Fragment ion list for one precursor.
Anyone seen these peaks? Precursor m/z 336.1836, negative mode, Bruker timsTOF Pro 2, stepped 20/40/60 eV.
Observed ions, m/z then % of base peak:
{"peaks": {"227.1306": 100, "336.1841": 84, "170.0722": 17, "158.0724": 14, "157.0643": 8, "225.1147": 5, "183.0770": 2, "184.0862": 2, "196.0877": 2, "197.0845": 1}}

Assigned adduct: [M-H]-. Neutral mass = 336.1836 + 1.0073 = 337.1909 Da.
Taking C19H23N5O from the 23 candidates at 10 ppm (+1.8 ppm error, RDBE 11).
Going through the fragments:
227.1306 C13H15N4-, loss of C6H7NO
225.1147 C13H13N4-, loss of C6H9NO
170.0722 C10H8N3-, loss of C9H14N2O
158.0724 C9H8N3-, loss of C10H14N2O
It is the C19H23N5O compound drawn as Cc1noc(C)c1CN1CCCC(c2n[nH]c(-c3ccccc3)n2)C1.
